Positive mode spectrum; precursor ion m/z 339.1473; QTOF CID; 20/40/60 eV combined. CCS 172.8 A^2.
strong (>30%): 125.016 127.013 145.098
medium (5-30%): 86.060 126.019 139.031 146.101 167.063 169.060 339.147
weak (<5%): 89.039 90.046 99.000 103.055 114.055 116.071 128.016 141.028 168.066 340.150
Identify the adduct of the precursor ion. [M+H]+. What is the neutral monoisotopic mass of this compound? 338.1397. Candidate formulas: C17H23ClN2O3 (+0.9 ppm), C16H15FN8 (-1.0 ppm), C16H23N2O4P (+1.4 ppm); 51 CHNOPSFCl formulas within 10 ppm. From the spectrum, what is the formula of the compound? C17H23ClN2O3. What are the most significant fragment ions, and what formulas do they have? 167.063 C10H12Cl+; 145.098 C6H13N2O2+; 125.016 C7H6Cl+; 89.039 C7H5+; 86.060 C4H8NO+. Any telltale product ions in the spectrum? 125.016 = chlorobenzyl. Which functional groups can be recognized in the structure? amide, benzene ring, morpholine, aryl chloride. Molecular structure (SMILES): CNC(=O)C1CN(C(=O)C(c2cccc(Cl)c2)C(C)C)CCO1.
